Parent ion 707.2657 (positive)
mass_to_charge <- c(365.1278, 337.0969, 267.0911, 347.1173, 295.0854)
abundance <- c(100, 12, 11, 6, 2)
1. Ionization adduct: [2M+Na]+
2. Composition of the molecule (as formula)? C19H19FN2O3
3. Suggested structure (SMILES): c1ccc(NC(=O)c2cccc(F)c2)cc1CNC(=O)C1(O)CCC1
4. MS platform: Bruker timsTOF Pro 2
5. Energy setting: 60 eV
6. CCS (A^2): 250.1
